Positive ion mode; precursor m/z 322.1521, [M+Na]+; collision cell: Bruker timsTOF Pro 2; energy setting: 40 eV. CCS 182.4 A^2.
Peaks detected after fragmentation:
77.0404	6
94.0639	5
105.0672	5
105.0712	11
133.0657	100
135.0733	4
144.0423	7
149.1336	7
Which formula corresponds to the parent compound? C17H21N3O2. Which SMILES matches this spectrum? Cc1ccc(C)c(C(=O)NC(C)(c2noc(C)n2)C2CC2)c1.
